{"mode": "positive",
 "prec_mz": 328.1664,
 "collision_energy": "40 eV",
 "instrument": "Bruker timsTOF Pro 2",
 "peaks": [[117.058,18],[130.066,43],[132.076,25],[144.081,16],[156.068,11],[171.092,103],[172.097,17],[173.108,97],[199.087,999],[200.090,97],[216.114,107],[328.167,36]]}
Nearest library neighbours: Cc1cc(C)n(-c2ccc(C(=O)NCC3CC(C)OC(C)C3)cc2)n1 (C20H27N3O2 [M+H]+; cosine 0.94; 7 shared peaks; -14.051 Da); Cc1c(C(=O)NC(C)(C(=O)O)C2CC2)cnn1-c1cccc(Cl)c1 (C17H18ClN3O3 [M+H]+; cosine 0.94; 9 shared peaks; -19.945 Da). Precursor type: [M+H]+. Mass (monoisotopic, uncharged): 327.1583. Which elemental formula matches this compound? C18H21N3O3. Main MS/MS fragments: 216.114 C12H14N3O+, 199.087 C12H11N2O+, 171.092 C11H11N2+. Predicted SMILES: Cc1cc(C)n(-c2ccc(C(=O)NC3CCC(C(=O)O)C3)cc2)n1.
